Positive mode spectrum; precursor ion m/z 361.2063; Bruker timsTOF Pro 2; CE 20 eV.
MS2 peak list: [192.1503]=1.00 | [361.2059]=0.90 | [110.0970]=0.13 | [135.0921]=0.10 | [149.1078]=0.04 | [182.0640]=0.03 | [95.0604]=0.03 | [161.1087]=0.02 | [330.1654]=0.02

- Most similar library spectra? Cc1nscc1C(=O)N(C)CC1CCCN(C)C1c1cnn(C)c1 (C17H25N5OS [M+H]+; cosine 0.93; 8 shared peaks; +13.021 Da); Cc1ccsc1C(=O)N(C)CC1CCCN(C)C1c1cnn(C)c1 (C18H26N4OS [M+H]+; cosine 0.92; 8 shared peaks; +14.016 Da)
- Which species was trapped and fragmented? [M+H]+
- Possible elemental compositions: C13H27F3N4O4 (+1.6 ppm), C19H28N4OS (+1.8 ppm), C9H29FN10S2 (-3.3 ppm), C18H33ClN2OS (-3.3 ppm), C12H29FN4O7 (-8.3 ppm); 45 CHNOPSFCl formulas within 10 ppm
- Proposed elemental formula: C19H28N4OS
- Give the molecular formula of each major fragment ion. 192.1503 C11H18N3+; 135.0921 C8H11N2+; 110.0970 C7H12N+
- Canonical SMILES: CC(C(=O)N(C)CC1CCCN(C)C1c1cnn(C)c1)c1cccs1
